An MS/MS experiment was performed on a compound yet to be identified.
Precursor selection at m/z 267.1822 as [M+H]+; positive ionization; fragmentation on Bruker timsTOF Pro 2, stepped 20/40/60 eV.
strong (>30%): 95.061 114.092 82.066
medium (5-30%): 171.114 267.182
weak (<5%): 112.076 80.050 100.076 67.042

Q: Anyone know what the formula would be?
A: C13H22N4O2
Q: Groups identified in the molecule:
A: amide; methoxy; tertiary amine; pyrrolidine; pyrazole
Q: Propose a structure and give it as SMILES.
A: COC1CC(C(=O)N(C)Cc2cnn(C)c2)N(C)C1
